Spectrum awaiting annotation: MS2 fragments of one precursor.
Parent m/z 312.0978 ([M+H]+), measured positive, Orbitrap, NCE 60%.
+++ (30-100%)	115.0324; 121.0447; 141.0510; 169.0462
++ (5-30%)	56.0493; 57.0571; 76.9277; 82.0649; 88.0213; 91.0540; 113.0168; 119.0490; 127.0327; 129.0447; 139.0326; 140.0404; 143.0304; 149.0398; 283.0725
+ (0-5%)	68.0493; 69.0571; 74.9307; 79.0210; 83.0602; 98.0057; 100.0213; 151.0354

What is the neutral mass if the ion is [M+H]+? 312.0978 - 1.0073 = 311.0905 Da.
Considering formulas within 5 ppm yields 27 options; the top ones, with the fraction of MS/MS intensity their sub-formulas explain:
C14H15F2N3OS +0.4 ppm, 98%
C12H17F3NO3P +2.3 ppm, 81%
C9H13N9O2S -2.5 ppm, 76%
C11H16F3N3O2S -3.2 ppm, 91%
C12H20F2NO2PS -4.9 ppm, 87%
Formula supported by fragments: C14H15F2N3OS, +0.4 ppm, RDBE 8.
Interpreting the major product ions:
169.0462 C9H7F2O+, loss of C5H9N3S
149.0398 C9H6FO+, loss of C5H10FN3S
141.0510 C8H7F2+, loss of C6H9N3OS
127.0327 C5H7N2S+, loss of C9H9F2NO
121.0447 C8H6F+, loss of C6H10FN3OS
115.0324 C4H7N2S+, loss of C10H9F2NO
91.0540 C7H7+, loss of C7H9F2N3OS; benzyl/tropylium
Suggested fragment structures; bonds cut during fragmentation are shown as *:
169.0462 *C1COc2c(F)cc(F)cc2C1
127.0327 *CCc1c[nH]c(=S)n1*
115.0324 *Cc1c[nH]c(=S)n1*
Solution: Etamicastat (C14H15F2N3OS), SMILES C(CN)c1c[nH]c(=S)n1C1COc2c(F)cc(F)cc2C1.
